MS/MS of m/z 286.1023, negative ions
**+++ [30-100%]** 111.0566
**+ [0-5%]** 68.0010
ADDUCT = [M-H]-
CANDIDATE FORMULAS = C15H17N3OS (+1.2 ppm), C11H20ClF2NO3 (-1.4 ppm), C17H18ClNO (+6.6 ppm), C8H14FN9S (+6.6 ppm), C16H18NO2P (+7.2 ppm); 30 CHNOPSFCl formulas within 10 ppm
FORMULA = C15H17N3OS
PRECURSOR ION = C15H16N3OS-
RDBE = 9
SMILES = CC(C)C(=O)Nc1nnc(C2(c3ccccc3)CC2)s1
INSTRUMENT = Bruker timsTOF Pro 2
COLLISION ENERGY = 40 eV
CCS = 175.2
